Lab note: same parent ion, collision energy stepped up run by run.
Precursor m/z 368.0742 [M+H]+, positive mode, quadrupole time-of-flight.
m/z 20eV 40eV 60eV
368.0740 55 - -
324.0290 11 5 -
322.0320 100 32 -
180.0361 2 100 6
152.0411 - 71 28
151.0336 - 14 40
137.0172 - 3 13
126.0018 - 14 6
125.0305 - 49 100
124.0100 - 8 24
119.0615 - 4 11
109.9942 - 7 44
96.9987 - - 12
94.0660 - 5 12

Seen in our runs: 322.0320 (C13H12N3O3S2+) tops the low-energy scan, 125.0305 (C6H7NS+) tops the high-energy scan.
Empirical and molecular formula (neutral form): C15H17N3O4S2. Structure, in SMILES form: C1CCCc2nc(C(=O)OCC)sc2N1S(=O)(=O)c1cccnc1.
